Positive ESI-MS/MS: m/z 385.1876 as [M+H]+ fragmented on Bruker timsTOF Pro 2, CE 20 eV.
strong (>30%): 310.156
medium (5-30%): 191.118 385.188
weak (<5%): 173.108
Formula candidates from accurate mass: C20H30ClFN2S (+0.3 ppm), C20H24N4O4 (+1.5 ppm), C21H20N8 (-2.0 ppm), C18H29F4O2P (-9.9 ppm); 83 CHNOPSFCl formulas within 10 ppm
Give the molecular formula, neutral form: C20H24N4O4
Identify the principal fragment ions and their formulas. 310.156 C18H20N3O2+, 191.118 C11H15N2O+
Note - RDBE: 11
Canonical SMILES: Cn1cc(C(=O)Nc2ccc(C(=O)NCC(=O)O)cc2)c(C2CCCCC2)n1
